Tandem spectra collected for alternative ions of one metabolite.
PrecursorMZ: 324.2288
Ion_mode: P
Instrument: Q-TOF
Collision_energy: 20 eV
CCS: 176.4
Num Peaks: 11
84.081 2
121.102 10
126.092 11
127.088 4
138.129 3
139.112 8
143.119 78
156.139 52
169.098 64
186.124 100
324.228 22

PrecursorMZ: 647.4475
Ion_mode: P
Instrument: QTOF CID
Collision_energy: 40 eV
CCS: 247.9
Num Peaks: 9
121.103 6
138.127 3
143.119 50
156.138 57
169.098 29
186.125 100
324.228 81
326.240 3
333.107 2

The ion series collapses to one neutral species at 323.2215 from 324.2288 as [M+H]+; 323.2201 from 647.4475 as [2M+H]+.
Molecular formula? C17H29N3O3. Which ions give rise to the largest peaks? from the [2M+H]+ precursor, 324.228 C17H30N3O3+; 186.125 C8H16N3O2+; 169.098 C8H13N2O2+; 156.138 C9H18NO+; 143.119 C7H15N2O+. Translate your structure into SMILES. CC(=O)N1CCC(NC(=O)NC2(CO)CC3CCC2CC3)CC1.
